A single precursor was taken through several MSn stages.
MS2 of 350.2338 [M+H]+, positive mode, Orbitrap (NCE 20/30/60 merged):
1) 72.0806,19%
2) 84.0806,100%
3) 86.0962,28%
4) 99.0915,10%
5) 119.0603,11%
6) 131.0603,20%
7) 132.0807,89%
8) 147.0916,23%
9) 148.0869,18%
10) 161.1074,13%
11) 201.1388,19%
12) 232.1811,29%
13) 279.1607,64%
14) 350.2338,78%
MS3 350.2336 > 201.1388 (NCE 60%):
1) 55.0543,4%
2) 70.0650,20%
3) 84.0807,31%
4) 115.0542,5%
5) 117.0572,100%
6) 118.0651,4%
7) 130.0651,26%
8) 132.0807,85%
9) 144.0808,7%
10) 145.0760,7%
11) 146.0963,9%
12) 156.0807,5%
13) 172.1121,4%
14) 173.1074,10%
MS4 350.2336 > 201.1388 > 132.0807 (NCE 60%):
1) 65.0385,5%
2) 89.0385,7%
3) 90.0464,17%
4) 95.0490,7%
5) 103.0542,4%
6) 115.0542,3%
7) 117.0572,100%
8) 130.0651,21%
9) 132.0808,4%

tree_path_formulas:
C21H28N5+ -(C8H11N3)-> C13H17N2+ -(C4H7N)-> C9H10N+
- Give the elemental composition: C21H27N5
- Which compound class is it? Aminoquinolines and derivatives
- Identify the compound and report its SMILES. NCCCCN(Cc1nc2ccccc2[nH]1)C1CCCc2cccnc21
